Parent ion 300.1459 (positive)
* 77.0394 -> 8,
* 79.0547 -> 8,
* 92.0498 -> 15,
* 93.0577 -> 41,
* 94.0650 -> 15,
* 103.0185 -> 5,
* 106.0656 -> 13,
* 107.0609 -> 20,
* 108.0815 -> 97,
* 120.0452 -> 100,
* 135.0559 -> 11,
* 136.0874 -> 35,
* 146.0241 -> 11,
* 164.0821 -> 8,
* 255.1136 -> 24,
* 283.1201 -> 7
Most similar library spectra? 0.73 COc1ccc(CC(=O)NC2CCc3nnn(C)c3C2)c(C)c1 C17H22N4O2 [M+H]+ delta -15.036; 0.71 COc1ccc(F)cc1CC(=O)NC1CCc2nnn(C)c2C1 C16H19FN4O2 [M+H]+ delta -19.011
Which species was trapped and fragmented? [M+H]+
Neutral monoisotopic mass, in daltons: 299.1382
Which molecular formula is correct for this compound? C15H17N5O2
Which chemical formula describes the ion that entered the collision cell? C15H18N5O2+
Main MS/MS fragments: 136.0874 C7H10N3+, 120.0452 C7H6NO+, 93.0577 C6H7N+
Structure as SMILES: c1cc(NC(=O)C2CCc3nnn(C)c3C2)ccc1C(N)=O
MS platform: Bruker timsTOF Pro 2
Energy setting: 40 eV
Collision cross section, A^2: 178.6
